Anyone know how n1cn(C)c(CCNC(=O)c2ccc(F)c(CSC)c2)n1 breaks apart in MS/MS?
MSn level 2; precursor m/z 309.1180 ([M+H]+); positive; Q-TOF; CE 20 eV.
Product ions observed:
above 30% of base peak: 110.072 [C5H8N3+]; 309.119 [C14H18FN4OS+]. 5-30%: 183.028 [C9H8FOS+]; 211.043; 261.116 [C13H14FN4O+]; 291.108 [C14H16FN4S+].
